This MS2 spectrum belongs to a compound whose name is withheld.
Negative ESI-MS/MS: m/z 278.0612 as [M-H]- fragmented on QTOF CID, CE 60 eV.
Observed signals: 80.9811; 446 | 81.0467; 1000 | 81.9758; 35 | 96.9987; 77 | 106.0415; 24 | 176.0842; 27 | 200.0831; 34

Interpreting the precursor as [M-H]- gives M = 278.0612 + 1.0073, i.e. 279.0685 Da.
Tolerance 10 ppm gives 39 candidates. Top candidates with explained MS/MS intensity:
C9H14FN3O4S -1.5 ppm, 100%
C12H13N3O3S +2.6 ppm, 100%
C10H18NO4PS -3.4 ppm, 100%
The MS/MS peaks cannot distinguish C12H13N3O3S from C9H14FN3O4S. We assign C12H13N3O3S (+2.6 ppm error, RDBE 8).
Working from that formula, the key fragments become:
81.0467 C4H5N2-, loss of C8H7NO3S
80.9811 C4HS-, loss of C8H11N3O3
Verdict: CCn1nc(C)cc1C(=O)Nc1cc(C(=O)O)cs1 (formula C12H13N3O3S).
